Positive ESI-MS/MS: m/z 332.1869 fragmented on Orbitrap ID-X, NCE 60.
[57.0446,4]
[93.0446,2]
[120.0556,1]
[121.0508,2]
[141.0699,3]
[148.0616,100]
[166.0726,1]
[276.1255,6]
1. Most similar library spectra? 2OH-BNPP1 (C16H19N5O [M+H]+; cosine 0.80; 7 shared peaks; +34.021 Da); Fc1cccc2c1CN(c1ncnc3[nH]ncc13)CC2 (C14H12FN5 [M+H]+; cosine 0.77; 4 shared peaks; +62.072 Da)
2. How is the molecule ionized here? [M+H]+
3. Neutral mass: 331.1797
4. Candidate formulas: C20H21N5 (-0.2 ppm), C16H26FNO5 (+0.4 ppm), C11H27ClFN5O3 (+3.0 ppm), C13H27F2NO6 (-3.1 ppm); 14 CHNOPSFCl formulas within 5 ppm
5. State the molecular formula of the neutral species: C20H21N5
6. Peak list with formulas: 276.1255 C16H14N5+; 148.0616 C6H6N5+
7. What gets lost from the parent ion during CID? C4H8 (butene) to 276.1255
8. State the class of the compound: Benzenoids / Naphthalenes
9. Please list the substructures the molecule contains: benzene ring, pyrazole, pyrimidine
10. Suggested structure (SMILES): n1cnc2c(c1N)c(Cc1cccc3ccccc13)nn2C(C)(C)C
